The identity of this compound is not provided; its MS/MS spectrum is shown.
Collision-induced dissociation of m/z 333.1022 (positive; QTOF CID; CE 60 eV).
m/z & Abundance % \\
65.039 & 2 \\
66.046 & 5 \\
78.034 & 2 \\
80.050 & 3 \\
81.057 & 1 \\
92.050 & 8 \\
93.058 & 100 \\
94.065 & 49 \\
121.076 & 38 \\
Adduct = [M+H]+
Neutral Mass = 332.0943
Precursor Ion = C15H17N4O3S+
Fragments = 121.076 C7H9N2+, 94.065 C6H8N+, 93.058 C6H7N+, 92.050 C6H6N+, 80.050 C5H6N+
Formula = C15H16N4O3S
Rdbe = 10
Groups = aniline nitrogen, sulfonamide, pyridine
Smiles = CCc1noc2ncc(S(=O)(=O)N(C)c3cccc(C)n3)cc12
